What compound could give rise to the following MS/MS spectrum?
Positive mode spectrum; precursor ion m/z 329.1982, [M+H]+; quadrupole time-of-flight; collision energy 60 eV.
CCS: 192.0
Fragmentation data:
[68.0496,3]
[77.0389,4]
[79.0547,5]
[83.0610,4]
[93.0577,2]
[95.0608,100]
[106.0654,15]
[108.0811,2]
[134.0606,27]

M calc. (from [M+H]+): 329.1982 - 1.0073 = 328.1909 Da
The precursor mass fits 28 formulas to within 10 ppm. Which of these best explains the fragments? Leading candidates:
C11H24N10S +0.9 ppm, 100%
C18H24N4O2 +3.0 ppm, 100%
C13H25ClN8 +5.6 ppm, 100%
C13H22F2N8 -8.0 ppm, 100%
Both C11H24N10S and C18H24N4O2 rationalize the MS/MS pattern to the same extent, and the correct formula is C18H24N4O2 (+3.0 ppm, RDBE 9).
How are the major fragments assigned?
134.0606 C8H8NO+, loss of C10H17N3O
106.0654 C7H8N+, loss of C11H17N3O2
95.0608 C5H7N2+, loss of C13H18N2O2
83.0610 C4H7N2+, loss of C14H18N2O2
77.0389 C6H5+, loss of C12H20N4O2; phenyl
Pretty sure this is Cc1cc(C(=O)NCc2ccnn2C)ccc1NC(=O)CC(C)C - formula checks out as C18H24N4O2.
